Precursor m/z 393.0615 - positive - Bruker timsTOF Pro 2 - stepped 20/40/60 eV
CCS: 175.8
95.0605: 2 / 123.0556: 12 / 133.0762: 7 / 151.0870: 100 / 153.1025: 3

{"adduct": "[M+H]+", "neutral_mass": "392.0536", "formula": "C18H18BrFN2O2", "fragments": "151.0870 C8H11N2O+, 133.0762 C8H9N2+, 123.0556 C6H7N2O+", "name": "1-[3-(3-bromo-4-fluorophenyl)butanoyl]-1,2,3,4,7,8-hexahydro-1,7-naphthyridin-8-one", "smiles": "CC(CC(=O)N1CCCc2cc[nH]c(=O)c21)c1ccc(F)c(Br)c1"}
